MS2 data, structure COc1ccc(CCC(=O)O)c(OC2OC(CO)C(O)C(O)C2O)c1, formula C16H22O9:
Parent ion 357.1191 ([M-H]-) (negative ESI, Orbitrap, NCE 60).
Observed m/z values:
195.0657: 4
177.0554: 10
162.0321: 4
151.0763: 86
149.0608: 3
136.0529: 100
121.0294: 14
41.0032: 3
